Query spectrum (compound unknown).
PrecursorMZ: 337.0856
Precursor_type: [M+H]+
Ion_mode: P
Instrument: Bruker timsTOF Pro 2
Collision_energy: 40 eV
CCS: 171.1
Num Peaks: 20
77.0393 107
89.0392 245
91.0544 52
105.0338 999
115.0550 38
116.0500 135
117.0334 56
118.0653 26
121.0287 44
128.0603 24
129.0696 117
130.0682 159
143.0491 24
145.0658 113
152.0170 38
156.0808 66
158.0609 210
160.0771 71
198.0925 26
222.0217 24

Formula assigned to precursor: C15H17N2O5S+. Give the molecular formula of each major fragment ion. 160.0771 C10H10NO+; 158.0609 C10H8NO+; 116.0500 C8H6N+; 77.0393 C6H5+. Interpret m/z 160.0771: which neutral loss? C5H7NO4S. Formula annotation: C15H16N2O5S. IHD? 9. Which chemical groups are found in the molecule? carboxylic acid, sulfonamide, benzene ring. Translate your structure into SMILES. C=CCN(CC(=O)O)S(=O)(=O)c1nc(C)oc1-c1ccccc1.
